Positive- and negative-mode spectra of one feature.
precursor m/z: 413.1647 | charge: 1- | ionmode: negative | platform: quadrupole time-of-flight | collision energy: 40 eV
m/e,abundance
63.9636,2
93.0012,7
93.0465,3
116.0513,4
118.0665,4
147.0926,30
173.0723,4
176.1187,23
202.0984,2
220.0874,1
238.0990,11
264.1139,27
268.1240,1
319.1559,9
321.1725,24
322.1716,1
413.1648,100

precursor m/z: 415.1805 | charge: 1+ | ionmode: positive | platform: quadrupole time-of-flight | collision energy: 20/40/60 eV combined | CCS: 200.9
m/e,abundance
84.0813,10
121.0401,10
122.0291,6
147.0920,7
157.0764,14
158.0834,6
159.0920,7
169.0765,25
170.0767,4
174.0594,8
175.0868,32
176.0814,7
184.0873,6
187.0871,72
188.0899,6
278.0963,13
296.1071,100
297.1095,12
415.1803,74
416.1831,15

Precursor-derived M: 414.1720 from 413.1647 as [M-H]-, 414.1732 from 415.1805 as [M+H]+.
Formula	C21H26N4O3S
Fragments	from the [M-H]- precursor, 321.1725 C19H21N4O-; 264.1139 C16H14N3O-; 238.0990 C14H12N3O-; 176.1187 C10H14N3-; 147.0926 C9H11N2-
Smiles	CCS(=O)(=O)N1CCC(Nc2ncccc2C(=O)N2CCc3ccccc32)CC1
